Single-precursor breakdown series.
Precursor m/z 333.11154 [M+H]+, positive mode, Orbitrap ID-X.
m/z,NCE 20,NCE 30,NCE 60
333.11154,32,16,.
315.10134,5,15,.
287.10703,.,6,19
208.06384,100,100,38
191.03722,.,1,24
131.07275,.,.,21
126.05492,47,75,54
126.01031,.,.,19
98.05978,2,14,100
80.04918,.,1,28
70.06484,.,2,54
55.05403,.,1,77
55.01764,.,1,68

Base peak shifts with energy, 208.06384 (C10H11ClN3+) first, then 98.05978 (C5H8NO+) at the top of the ramp.
1. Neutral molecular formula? C16H17ClN4O2
2. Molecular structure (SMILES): Cc1cn(-c2ccc(Cl)cc2)nc1NC(=O)C1CCNC(=O)C1
3. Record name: N-[1-(4-chlorophenyl)-4-methyl-1H-pyrazol-3-yl]-2-oxopiperidine-4-carboxamide
